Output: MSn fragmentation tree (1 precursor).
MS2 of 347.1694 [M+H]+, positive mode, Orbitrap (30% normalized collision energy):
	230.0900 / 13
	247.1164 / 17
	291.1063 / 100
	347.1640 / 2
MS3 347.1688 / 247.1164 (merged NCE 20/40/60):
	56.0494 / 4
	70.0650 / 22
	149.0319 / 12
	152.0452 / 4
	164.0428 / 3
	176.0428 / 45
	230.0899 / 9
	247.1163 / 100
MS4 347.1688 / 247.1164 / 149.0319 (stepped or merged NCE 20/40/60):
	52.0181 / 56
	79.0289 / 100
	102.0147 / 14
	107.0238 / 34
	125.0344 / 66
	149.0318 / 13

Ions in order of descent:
C15H22F3N4O2+, minus C5H8O2 gives C10H14F3N4+, minus C5H10N2 gives C5H4F3N2+
- Which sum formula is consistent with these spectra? C15H21F3N4O2
- Molecular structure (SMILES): CC(C)(C)OC(=O)NC1CCN(c2cc(C(F)(F)F)ncn2)CC1
